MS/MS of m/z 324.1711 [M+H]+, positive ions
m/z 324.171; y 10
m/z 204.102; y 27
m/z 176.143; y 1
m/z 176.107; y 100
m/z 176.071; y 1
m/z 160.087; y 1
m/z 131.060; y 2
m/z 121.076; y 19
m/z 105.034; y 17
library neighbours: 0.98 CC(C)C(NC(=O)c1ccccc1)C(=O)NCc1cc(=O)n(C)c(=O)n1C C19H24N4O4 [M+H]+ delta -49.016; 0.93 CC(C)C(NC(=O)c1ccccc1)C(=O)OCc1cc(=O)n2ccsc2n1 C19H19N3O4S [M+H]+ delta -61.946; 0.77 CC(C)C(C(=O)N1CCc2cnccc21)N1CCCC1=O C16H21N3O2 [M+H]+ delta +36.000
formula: C19H21N3O2
smiles: CC(C)C(NC(=O)c1ccccc1)C(=O)NN=Cc1ccccc1
instrument: Orbitrap ID-X
collision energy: 20% (normalized)
